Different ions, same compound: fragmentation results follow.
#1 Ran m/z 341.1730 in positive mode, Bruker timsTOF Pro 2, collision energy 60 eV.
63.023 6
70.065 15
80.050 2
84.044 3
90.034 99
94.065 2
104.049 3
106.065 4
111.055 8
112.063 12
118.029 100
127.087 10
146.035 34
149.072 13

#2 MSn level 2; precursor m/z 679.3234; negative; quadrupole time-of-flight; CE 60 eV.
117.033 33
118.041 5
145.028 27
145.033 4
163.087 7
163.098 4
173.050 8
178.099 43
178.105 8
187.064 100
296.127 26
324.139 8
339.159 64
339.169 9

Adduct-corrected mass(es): 340.1657 from 341.1730 as [M+H]+; 340.1653 from 679.3234 as [2M-H]-.
Elemental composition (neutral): C17H20N6O2. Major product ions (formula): from the [M+H]+ precursor, 149.072 C8H9N2O+; 146.035 C7H4N3O+; 118.029 C7H4NO+; 90.034 C6H4N+; 70.065 C4H8N+. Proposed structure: COc1c(C2CCCN2C(=O)c2ccc3[nH]nnc3c2)c(C)nn1C.
